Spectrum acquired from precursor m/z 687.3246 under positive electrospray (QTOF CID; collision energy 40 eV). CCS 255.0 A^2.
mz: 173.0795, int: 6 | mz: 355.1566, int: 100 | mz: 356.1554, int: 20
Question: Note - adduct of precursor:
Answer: [2M+Na]+
Question: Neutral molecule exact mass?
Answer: 332.1671
Question: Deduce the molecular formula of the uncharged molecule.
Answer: C17H24N4OS
Question: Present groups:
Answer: tertiary amine, pyridine, pyrrolidine, thiazole
Question: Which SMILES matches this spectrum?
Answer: Cc1nc(CN2CCC(Oc3ccnc(CN(C)C)c3)C2)cs1
Question: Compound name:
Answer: dimethyl({[4-({1-[(2-methyl-1,3-thiazol-4-yl)methyl]pyrrolidin-3-yl}oxy)pyridin-2-yl]methyl})amine
